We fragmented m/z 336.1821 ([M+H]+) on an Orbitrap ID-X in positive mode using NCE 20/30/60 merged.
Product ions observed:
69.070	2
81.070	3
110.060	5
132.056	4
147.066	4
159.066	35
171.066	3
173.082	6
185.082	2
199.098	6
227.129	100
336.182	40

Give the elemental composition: C19H21N5O. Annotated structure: Cc1cc(OCC2CCN(c3ncnc4ncccc34)CC2)ccn1.
